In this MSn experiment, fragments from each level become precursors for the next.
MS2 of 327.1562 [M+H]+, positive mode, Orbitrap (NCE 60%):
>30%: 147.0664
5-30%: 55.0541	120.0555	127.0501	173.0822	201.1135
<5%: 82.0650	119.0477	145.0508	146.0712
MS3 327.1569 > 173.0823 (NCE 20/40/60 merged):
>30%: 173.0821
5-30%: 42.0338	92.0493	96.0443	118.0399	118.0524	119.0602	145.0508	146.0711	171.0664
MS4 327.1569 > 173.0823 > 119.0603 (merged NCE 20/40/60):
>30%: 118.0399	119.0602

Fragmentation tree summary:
C16H19N6O2+ -(C7H10N2O2)-> C9H9N4+ -(C2H2N2)-> C7H7N2+
1. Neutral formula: C16H18N6O2
2. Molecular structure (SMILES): COc1cnc(OC2CCN(c3ccc4nccn4n3)CC2)nc1
